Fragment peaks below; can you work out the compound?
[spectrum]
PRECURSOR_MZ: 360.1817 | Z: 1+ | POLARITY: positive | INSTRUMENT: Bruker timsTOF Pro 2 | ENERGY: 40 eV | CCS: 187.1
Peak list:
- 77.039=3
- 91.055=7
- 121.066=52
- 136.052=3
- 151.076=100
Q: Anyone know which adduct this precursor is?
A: [M+H]+
Q: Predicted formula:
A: C20H25NO5
Q: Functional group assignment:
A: amide, methoxy, benzene ring
Q: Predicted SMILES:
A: COc1ccc(CN(C)C(=O)COc2ccc(C)cc2OC)c(OC)c1
